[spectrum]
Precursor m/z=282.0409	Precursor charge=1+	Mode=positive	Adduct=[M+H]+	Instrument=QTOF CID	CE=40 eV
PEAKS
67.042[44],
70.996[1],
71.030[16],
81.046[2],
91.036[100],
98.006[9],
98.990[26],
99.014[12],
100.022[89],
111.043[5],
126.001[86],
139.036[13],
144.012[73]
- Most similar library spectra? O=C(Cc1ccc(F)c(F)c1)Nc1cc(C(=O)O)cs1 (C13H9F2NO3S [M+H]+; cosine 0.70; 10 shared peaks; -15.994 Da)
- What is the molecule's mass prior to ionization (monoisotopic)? 281.0333
- Candidate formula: C10H10F3NO3S
- Give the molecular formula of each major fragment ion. 144.012 C5H6NO2S+, 139.036 C5H6F3O+, 126.001 C5H4NOS+, 100.022 C4H6NS+, 98.990 C4H3OS+, 91.036 C4H5F2+, 71.030 C4H4F+, 67.042 C4H5N+
- Any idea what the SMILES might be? CC(CC(=O)Nc1cc(C(=O)O)cs1)C(F)(F)F
